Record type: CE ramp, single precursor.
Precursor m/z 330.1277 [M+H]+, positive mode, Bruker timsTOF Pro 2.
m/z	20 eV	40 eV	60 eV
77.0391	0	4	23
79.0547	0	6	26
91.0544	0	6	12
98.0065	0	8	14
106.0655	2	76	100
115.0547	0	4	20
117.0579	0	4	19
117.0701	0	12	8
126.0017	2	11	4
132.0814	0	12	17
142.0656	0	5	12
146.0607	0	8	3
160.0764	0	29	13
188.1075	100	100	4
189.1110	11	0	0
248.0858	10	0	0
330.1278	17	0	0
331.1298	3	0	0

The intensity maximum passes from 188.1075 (C12H14NO+) at low energy to 106.0655 (C7H8N+) at high energy.
Note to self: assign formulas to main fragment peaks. 248.0858 C12H14N3OS+, 188.1075 C12H14NO+, 160.0764 C10H10NO+, 142.0656 C10H8N+, 132.0814 C9H10N+, 126.0017 C5H4NOS+, 117.0579 C8H7N+, 106.0655 C7H8N+
What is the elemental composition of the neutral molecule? C17H19N3O2S
Structure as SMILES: Cc1ncc(C(=O)NCc2cccc(NC(=O)C3CCC3)c2)s1
